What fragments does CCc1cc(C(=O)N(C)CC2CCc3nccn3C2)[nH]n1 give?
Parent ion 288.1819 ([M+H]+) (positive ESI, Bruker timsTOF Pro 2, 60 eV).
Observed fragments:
81.0448;11 [C4H5N2+],95.0604;6 [C5H7N2+],119.0605;16 [C7H7N2+],120.0678;10 [C7H8N2+],121.0765;10 [C7H9N2+],123.0555;100 [C6H7N2O+],133.0764;6 [C8H9N2+],135.0919;13 [C8H11N2+]
CCS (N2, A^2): 169.6
